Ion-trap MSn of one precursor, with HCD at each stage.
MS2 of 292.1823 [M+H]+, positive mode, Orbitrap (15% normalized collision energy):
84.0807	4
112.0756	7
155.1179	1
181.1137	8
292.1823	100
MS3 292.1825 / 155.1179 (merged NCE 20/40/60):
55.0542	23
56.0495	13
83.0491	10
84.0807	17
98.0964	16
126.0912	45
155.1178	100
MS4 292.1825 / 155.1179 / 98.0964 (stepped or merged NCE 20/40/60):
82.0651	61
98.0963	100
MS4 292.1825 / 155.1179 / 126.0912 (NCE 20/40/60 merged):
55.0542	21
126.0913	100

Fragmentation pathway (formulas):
C16H23FN3O+, minus C8H8FN gives C8H15N2O+, minus C2H3NO gives C6H12N+
C16H23FN3O+, minus C8H8FN gives C8H15N2O+, minus CH3N gives C7H12NO+
formula	C16H22FN3O
smiles	CC1(C(=O)N2CCN(c3ccccc3F)CC2)CCNC1
